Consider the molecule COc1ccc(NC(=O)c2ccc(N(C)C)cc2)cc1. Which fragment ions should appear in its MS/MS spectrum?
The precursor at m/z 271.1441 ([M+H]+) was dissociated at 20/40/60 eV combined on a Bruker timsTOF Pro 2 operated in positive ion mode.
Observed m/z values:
minor [up to 5%] at m/z 104.0504 [C7H6N+], 106.0651 [C7H8N+], 122.0969 [C8H12N+].
intermediate [5 to 30%] at m/z 77.0391 [C6H5+], 79.0547 [C6H7+], 91.0547 [C7H7+], 105.0578 [C7H7N+], 120.0814 [C8H10N+], 134.0605 [C8H8NO+], 271.1444 [C16H19N2O2+].
dominant [over 30%] at m/z 148.0764 [C9H10NO+].
CCS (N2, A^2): 165.1
